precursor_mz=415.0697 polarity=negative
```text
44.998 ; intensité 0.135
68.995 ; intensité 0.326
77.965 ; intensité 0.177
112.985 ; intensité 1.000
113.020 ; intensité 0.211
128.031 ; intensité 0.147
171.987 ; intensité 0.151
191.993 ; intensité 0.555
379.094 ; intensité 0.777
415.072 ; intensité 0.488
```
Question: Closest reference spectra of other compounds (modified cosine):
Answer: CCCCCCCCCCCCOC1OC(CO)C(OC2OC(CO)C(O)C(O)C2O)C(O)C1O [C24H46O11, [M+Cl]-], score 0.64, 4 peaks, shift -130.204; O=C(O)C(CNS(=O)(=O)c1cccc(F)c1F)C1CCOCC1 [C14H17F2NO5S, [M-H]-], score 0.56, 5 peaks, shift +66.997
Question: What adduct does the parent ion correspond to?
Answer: [M+Cl]-
Question: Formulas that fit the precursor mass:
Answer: C18H18F2N2O3S (-0.8 ppm), C15H25ClN2O3S2 (+2.1 ppm), C9H17F4N6O4P (+4.7 ppm); 81 CHNOPSFCl formulas within 5 ppm
Question: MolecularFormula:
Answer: C18H18F2N2O3S
Question: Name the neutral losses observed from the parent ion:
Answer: ClH (hydrogen chloride) to 379.094
Question: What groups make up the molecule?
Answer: amide, sulfonamide, benzene ring, piperidine, aryl fluoride
Question: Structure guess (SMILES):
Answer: c1ccc(S(=O)(=O)N2CCC(C(=O)Nc3ccccc3)CC2)c(F)c1F
Question: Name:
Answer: 1-(2,3-difluorobenzenesulfonyl)-N-phenylpiperidine-4-carboxamide
Question: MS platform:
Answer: Orbitrap ID-X
Question: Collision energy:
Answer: stepped or merged NCE 15/20/60
